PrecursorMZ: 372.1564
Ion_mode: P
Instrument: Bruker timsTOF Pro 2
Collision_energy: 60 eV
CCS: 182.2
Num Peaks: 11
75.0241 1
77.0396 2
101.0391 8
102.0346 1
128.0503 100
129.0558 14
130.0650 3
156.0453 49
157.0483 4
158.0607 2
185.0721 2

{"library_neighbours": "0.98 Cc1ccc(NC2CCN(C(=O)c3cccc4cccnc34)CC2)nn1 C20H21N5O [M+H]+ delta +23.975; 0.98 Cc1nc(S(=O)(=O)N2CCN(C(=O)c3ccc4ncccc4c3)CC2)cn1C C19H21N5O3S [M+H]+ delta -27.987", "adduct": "[M+H]+", "formula": "C19H21N3O5", "smiles": "CC(=O)N(CC(=O)O)CC1CN(C(=O)c2ccc3ncccc3c2)CCO1"}
